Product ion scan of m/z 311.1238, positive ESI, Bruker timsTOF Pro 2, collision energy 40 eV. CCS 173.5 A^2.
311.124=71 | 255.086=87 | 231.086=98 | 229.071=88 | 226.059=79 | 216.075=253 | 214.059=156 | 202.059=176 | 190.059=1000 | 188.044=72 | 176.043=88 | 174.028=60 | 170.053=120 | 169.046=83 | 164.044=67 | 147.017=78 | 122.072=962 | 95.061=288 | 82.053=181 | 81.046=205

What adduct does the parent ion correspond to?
[M+H]+
exact_mass_neutral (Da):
310.1154
State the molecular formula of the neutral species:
C13H13F3N6
Functional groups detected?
piperazine, pyrimidine, trifluoromethyl
Proper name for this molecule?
2-[4-(pyrazin-2-yl)piperazin-1-yl]-4-(trifluoromethyl)pyrimidine
Suggested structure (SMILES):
FC(F)(F)c1ccnc(N2CCN(c3cnccn3)CC2)n1
